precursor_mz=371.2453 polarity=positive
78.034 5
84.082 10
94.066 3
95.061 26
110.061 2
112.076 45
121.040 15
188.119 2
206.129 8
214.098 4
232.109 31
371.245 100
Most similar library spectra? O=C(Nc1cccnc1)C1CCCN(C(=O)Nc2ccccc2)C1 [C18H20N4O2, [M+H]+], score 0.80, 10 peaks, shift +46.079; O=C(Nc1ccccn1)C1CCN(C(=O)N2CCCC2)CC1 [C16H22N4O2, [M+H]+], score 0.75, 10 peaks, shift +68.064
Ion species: [M+H]+
Possible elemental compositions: C18H31FN4O3 (0.0 ppm), C21H30N4O2 (+3.1 ppm), C18H34N4O2S (-6.0 ppm), C18H36F2O3S (+7.3 ppm); 35 CHNOPSFCl formulas within 10 ppm
Formula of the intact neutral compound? C21H30N4O2
Can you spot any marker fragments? 84.082 = tetrahydropyridinium (piperidine type)
Candidate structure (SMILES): O=C(Nc1ccccn1)C1CCN(C(=O)NCCC2CC3CCC2C3)CC1
Instrument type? Bruker timsTOF Pro 2
CE: 20/40/60 eV combined
Collision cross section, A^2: 189.0
